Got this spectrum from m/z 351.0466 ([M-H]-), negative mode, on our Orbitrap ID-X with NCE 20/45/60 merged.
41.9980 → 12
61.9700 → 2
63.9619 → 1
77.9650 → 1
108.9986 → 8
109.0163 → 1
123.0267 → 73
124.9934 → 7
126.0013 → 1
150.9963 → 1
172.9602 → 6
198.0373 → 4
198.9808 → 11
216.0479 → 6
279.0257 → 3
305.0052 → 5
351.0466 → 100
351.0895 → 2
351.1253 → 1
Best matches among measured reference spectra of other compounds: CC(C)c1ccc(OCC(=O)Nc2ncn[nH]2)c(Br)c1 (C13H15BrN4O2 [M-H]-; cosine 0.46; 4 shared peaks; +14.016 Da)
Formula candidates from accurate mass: C7H13Cl2F3N8O (-0.8 ppm), C15H16N2O4S2 (-3.6 ppm), C9H15F3N2O7S (-3.8 ppm), C8H8ClF3N10O (+4.4 ppm), C18H18ClFS2 (+4.6 ppm); 69 CHNOPSFCl formulas within 5 ppm
Molecular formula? C15H16N2O4S2
Precursor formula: C15H15N2O4S2-
Peak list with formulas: 198.9808 C6H3N2O4S-; 124.9934 C5H3NOS-; 123.0267 C7H7S-; 108.9986 C5H3NS-; 41.9980 CNO-
Key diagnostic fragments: 41.9980 = cyanate
Elucidated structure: CCOC(=O)NS(=O)(=O)c1cnccc1Sc1cccc(C)c1
